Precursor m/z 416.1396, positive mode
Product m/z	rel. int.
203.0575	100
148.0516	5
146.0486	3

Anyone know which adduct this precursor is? [M+H]+. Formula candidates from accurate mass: C19H21N5O4S (+2.2 ppm), C13H23ClF5N3O4 (+6.3 ppm), C13H25F4NO7S (+8.5 ppm); 171 CHNOPSFCl formulas within 10 ppm. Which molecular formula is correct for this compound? C19H21N5O4S. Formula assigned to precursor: C19H22N5O4S+. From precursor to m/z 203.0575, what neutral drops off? C10H15NO2S. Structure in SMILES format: CCC(CS(=O)(=O)c1ccccc1)NC(=O)c1cnn(-c2ccc(=O)[nH]n2)c1C. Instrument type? Bruker timsTOF Pro 2. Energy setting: 40 eV. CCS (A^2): 203.2.
